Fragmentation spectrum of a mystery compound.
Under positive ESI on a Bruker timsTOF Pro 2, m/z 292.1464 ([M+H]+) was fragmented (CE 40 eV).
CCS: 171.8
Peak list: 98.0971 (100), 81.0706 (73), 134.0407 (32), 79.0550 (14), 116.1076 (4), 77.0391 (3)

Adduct [M+H]+ -> M = 292.1464 - 1.0073 = 291.1391 Da
formula_candidates=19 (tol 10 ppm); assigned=C15H18FN3O2; error=+2.8 ppm; rdbe=8
Assign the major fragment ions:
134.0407 C8H5FN+, loss of C7H14N2O2
116.1076 C6H14NO+, loss of C9H5FN2O
98.0971 C6H12N+, loss of C9H7FN2O2
81.0706 C6H9+, loss of C9H10FN3O2
77.0391 C6H5+, loss of C9H14FN3O2; phenyl
The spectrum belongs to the C15H18FN3O2 compound N(Cc1cc(C#N)ccc1F)C(=O)NC1CCCCC1O.
